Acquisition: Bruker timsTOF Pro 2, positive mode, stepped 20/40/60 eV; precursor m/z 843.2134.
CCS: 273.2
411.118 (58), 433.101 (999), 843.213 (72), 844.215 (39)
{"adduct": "[2M+Na]+", "formula": "C17H14F4N6O2"}
